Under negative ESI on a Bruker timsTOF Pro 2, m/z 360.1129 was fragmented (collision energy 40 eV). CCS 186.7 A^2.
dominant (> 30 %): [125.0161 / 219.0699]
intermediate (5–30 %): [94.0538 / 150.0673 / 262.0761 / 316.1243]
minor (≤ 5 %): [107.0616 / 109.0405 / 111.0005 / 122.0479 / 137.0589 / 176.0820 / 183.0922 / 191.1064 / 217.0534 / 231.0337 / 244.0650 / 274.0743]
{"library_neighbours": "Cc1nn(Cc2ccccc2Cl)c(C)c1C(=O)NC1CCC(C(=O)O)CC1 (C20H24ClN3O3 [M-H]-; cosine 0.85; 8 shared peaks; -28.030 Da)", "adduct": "[M-H]-", "neutral_mass": "361.1193", "formula": "C18H20ClN3O3", "precursor_ion": "C18H19ClN3O3-", "groups": "carboxylic acid; amide; benzene ring; pyrrolidine; pyrazole; aryl chloride", "smiles": "c1cc(Cn2nc(C)c(C(=O)N3CCC(C(=O)O)C3)c2C)ccc1Cl", "name": "1-{1-[(4-chlorophenyl)methyl]-3,5-dimethyl-1H-pyrazole-4-carbonyl}pyrrolidine-3-carboxylic acid"}
